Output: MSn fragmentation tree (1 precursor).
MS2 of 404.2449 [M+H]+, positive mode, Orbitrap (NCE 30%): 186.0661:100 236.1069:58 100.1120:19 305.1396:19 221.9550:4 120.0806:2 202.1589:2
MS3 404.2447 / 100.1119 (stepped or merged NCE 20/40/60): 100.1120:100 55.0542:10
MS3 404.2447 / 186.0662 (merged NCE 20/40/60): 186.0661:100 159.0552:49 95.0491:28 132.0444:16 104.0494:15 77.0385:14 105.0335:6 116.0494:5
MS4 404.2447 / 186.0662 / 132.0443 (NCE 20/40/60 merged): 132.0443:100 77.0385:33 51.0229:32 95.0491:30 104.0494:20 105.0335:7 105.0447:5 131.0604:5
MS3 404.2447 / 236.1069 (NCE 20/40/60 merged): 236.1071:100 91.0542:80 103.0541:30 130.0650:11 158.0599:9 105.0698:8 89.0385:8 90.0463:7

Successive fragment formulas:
C24H30N5O+, minus C18H16N4O gives C6H14N+
C24H30N5O+, minus C14H22N2 gives C10H8N3O+, minus C2H2N2 gives C8H6NO+
C24H30N5O+, minus C8H16N4 gives C16H14NO+
{"formula": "C24H29N5O", "smiles": "CC1CCN(C(CNC(=O)c2ccccc2Cn2cncn2)c2ccccc2)CC1"}
